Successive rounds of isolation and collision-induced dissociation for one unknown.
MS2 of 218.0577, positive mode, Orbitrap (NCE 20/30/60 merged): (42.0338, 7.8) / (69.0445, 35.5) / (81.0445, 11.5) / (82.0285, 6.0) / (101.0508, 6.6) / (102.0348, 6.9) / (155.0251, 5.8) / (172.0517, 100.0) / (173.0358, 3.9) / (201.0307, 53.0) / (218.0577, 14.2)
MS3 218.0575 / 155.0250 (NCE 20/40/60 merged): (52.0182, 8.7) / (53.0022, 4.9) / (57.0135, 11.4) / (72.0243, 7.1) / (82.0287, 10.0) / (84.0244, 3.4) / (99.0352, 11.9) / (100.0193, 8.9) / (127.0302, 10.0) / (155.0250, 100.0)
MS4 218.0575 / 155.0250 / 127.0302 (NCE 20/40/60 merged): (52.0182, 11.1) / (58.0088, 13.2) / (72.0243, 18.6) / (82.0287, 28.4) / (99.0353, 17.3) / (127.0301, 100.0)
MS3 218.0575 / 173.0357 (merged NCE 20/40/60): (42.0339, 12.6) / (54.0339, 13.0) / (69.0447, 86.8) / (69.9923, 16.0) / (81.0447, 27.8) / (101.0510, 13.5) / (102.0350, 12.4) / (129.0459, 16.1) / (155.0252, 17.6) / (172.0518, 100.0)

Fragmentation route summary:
C7H9FN3O4+, minus CH5NO2 gives C6H4FN2O2+, minus CO gives C5H4FN2O+
C7H9FN3O4+, minus CH3NO gives C6H6FN2O3+
Adduct: [M+H]+. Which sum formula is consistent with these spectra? C7H8FN3O4. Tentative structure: NC(Cn1cc(F)c(=O)[nH]c1=O)C(=O)O. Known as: (S)-(-)-5-fluorowillardiine.
